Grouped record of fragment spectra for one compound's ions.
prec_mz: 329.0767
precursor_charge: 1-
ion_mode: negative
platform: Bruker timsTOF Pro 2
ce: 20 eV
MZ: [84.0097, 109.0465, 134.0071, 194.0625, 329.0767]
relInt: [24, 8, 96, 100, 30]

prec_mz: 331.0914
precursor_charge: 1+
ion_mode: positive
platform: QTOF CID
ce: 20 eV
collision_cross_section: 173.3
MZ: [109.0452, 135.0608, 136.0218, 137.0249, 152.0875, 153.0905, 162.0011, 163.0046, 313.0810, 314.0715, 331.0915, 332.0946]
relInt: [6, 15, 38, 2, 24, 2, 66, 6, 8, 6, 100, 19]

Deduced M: 330.0840 from 329.0767 as [M-H]-, 330.0841 from 331.0914 as [M+H]+.
Question: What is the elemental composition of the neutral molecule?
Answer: C17H15FN2O2S
Question: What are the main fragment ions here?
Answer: from the [M-H]- precursor, 194.0625 C10H9FNO2-, 134.0071 C7H4NS-, 109.0465 C7H6F-, 84.0097 C3H2NO2-
Question: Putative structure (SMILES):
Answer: O=C(NC(CO)Cc1cccc(F)c1)c1snc2ccccc12
Question: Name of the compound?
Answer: N-[1-(3-fluorophenyl)-3-hydroxypropan-2-yl]-2,1-benzothiazole-3-carboxamide
